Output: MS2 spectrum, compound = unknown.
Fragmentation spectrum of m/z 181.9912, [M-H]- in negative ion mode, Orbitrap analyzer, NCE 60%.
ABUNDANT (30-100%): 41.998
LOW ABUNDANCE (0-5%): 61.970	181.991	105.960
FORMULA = C7H5NO3S
SMILES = O=C1NS(=O)(=O)c2ccccc21
NAME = saccharin
